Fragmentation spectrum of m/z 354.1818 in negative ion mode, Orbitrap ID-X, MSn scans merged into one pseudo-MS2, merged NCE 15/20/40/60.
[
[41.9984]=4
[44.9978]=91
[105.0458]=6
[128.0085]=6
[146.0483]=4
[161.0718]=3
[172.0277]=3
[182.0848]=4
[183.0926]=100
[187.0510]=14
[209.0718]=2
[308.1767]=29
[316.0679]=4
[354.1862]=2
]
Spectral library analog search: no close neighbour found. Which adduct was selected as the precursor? [M+HCOO]-. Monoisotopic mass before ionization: 309.1841. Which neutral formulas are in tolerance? C9H21F2N9O (-0.4 ppm), C19H23N3O (-1.7 ppm), C14H23F4N3 (+2.5 ppm); 6 CHNOPSFCl formulas within 5 ppm. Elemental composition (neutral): C19H23N3O. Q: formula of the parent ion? C20H24N3O3-. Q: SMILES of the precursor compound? O=C(Nc1ccc(Nc2ccccc2)cc1)NC1CCCCC1.
